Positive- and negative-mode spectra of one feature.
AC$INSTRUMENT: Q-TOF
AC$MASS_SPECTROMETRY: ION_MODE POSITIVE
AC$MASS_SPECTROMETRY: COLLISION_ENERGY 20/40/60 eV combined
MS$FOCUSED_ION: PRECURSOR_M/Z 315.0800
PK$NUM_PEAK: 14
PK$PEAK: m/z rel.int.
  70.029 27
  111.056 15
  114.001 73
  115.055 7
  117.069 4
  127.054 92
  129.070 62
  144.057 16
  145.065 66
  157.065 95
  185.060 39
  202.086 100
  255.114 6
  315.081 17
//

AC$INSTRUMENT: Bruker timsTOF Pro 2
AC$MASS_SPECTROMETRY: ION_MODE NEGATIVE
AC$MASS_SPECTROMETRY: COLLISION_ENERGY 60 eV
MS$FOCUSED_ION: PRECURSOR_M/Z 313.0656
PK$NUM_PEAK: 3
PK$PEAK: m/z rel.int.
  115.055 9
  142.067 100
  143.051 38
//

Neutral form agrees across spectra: 314.0727 from 315.0800 as [M+H]+; 314.0729 from 313.0656 as [M-H]-.
formula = C16H14N2O3S
fragments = from the [M+H]+ precursor, 202.086 C12H12NO2+, 157.065 C11H9O+, 145.065 C10H9O+, 127.054 C10H7+, 114.001 C4H4NOS+
smiles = O=C(COc1ccc2ccccc2c1)NCc1csc(=O)[nH]1
